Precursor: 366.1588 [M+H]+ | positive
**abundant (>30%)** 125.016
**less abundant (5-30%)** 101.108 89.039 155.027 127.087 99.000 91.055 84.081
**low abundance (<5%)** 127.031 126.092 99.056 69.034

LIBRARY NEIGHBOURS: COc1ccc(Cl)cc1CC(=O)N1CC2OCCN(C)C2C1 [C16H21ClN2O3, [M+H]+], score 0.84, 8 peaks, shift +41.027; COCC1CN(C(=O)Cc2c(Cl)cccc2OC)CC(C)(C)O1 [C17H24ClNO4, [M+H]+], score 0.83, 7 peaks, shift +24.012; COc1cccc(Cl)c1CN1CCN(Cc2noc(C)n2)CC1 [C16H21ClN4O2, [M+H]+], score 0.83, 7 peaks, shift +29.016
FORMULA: C18H24ClN3O3
PRECURSOR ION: C18H25ClN3O3+
FRAGMENTS: 155.027 C8H8ClO+; 127.087 C6H11N2O+; 125.016 C7H6Cl+; 101.108 C5H13N2+; 89.039 C7H5+
SMILES: COc1ccc(Cl)cc1CNC(=O)N1CCCN(C(=O)C2CC2)CC1
NAME: N-[(5-chloro-2-methoxyphenyl)methyl]-4-cyclopropanecarbonyl-1,4-diazepane-1-carboxamide
INSTRUMENT: Bruker timsTOF Pro 2
COLLISION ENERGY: 60 eV
CCS: 176.4
